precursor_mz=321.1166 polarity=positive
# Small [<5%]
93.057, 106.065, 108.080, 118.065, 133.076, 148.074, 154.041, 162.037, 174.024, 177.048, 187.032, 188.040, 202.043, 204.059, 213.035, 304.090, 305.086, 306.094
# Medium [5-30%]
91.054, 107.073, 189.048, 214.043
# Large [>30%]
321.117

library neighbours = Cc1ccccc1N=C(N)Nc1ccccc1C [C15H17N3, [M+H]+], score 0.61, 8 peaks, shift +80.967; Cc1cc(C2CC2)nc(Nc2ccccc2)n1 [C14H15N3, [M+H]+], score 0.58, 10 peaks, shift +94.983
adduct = [M+H]+
formula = C18H16N4S
smiles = Cc1cccc(Nc2ncnc3c2sc2c(C)cc(C)nc23)c1
instrument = Orbitrap ID-X
collision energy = stepped or merged NCE 20/60
